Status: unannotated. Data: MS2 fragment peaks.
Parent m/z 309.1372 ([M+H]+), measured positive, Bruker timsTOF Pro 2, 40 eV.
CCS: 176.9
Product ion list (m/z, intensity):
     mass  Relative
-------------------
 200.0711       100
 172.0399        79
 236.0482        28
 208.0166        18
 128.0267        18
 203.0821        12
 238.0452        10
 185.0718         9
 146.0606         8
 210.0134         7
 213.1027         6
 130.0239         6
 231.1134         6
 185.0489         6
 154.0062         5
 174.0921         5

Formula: C16H21ClN2O2
Smiles: CC(C)N(C)C(=O)c1ccc(Cl)c(NC(=O)C2CCC2)c1
Name: 4-chloro-3-cyclobutaneamido-N-methyl-N-(propan-2-yl)benzamide
